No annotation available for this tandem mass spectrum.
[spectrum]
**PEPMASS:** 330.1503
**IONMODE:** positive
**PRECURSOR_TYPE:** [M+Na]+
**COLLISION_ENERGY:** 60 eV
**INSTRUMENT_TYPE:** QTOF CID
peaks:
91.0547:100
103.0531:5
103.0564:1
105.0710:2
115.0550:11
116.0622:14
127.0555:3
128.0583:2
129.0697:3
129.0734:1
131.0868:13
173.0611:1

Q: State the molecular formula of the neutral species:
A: C17H25NO2S
Q: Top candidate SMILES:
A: O=S(=O)(CC1CCCCC1)NC(c1ccccc1)C1CC1
